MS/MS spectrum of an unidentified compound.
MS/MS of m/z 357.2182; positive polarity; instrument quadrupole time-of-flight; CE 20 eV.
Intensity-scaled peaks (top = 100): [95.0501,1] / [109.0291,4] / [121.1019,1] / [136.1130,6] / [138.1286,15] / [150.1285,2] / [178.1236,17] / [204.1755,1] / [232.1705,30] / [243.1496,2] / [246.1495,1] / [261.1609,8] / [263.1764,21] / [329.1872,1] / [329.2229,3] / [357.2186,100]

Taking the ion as [M+H]+, the neutral mass is 357.2182 - 1.0073 = 356.2109 Da.
How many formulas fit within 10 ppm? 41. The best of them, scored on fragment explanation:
C21H28N2O3 +2.6 ppm, 100%
C15H29N6O2P +5.5 ppm, 100%
C14H25FN8O2 +6.9 ppm, 100%
Parsimony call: C21H28N2O3 (+2.6 ppm, RDBE 9) beats C15H29N6O2P, which covers the fragments equally but needs more heteroatom kinds.
Candidate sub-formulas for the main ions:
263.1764 C15H23N2O2+, loss of C6H6O
261.1609 C15H21N2O2+, loss of C6H8O
232.1705 C15H22NO+, loss of C6H7NO2
178.1236 C11H16NO+, loss of C10H13NO2
138.1286 C9H16N+, loss of C12H13NO3
136.1130 C9H14N+, loss of C12H15NO3
109.0291 C6H5O2+, loss of C15H24N2O
Fragment-to-structure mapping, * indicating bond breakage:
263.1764 *N1CCCC2C(NC(=O)c3coc(C)c3)C(C)(C)C21
261.1609 *N1CCCC2C(NC(=O)c3coc(C)c3)C(C)(C)C21
232.1705 *C1C2CCCN(C(=O)C3CC34CC4)C2C1(C)C
178.1236 *C1CCCN(C(=O)C2CC23CC3)C1*
Which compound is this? N-(8,8-dimethyl-2-{spiro[2.2]pentane-1-carbonyl}-2-azabicyclo[4.2.0]octan-7-yl)-5-methylfuran-3-carboxamide, C21H28N2O3, SMILES C1CCN(C(=O)C2CC23CC3)C2C1C(NC(=O)c1coc(C)c1)C2(C)C.
